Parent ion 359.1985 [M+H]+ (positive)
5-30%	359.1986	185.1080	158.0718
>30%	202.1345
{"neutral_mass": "358.1906", "formula": "C21H22N6", "fragments": "202.1345 C12H16N3+; 185.1080 C12H13N2+; 158.0718 C9H8N3+", "smiles": "c1(CNC2CCCN(c3ccccc3C#N)C2)c[nH]nc1-c1cccnc1", "instrument": "Bruker timsTOF Pro 2", "collision_energy": "20 eV", "ccs": "183.9"}
